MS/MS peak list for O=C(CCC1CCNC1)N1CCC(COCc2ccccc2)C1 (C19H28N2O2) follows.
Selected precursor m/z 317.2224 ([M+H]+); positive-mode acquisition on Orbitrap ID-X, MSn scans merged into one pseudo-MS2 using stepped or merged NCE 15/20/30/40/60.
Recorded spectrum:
51.023; 2 C4H3+
63.023; 2 C5H3+
65.039; 21 C5H5+
67.042; 3 C4H5N+
82.065; 56 C5H8N+
91.054; 100 C7H7+
100.076; 7 C5H10NO+
126.091; 22 C7H12NO+
148.062; 4
192.138; 78 C12H18NO+
230.140; 8 C14H18N2O+
317.222; 51 C19H29N2O2+
